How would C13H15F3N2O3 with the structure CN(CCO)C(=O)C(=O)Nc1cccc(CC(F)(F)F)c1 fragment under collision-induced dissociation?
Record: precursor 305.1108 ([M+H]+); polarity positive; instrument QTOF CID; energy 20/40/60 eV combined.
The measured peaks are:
• 74.0606(0.25) C3H8NO+
• 86.0606(0.10) C4H8NO+
• 93.0575(0.02) C6H7N+
• 102.0554(0.27) C4H8NO2+
• 109.0451(0.08)
• 127.0357(0.03)
• 139.0360(0.02)
• 159.0421(0.03) C8H6F3+
• 174.0530(0.05) C8H7F3N+
• 176.0686(0.19) C8H9F3N+
• 287.1005(1.00) C13H14F3N2O2+
• 305.1111(0.03) C13H16F3N2O3+
Collision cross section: 170.1
